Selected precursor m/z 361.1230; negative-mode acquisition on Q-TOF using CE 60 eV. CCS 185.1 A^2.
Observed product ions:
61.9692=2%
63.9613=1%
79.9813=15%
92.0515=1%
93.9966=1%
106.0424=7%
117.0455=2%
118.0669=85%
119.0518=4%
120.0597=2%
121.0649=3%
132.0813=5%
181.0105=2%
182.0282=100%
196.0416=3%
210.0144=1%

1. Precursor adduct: [M-H]-
2. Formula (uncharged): C18H22N2O4S
3. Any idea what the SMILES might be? COc1cc(CC(=O)NC(C)c2cccc(S(N)(=O)=O)c2)ccc1C
